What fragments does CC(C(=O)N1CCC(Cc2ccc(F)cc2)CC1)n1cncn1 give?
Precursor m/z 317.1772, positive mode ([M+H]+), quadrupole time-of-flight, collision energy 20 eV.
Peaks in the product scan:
# mass|abundance
192.119|645
220.150|264
248.145|168
317.178|1000
